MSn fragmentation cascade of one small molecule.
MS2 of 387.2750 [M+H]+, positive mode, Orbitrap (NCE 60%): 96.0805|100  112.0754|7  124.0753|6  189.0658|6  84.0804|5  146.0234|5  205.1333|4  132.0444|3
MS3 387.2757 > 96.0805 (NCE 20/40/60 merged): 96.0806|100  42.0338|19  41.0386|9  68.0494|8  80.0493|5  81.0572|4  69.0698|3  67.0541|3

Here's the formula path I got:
C22H35N4O2+ -(C16H25N3O2)-> C6H10N+
1. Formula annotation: C22H34N4O2
2. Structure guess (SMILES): CCN(CC)C(=O)c1cccc(NC(=O)CN2CCCC(N3CCCC3)C2)c1
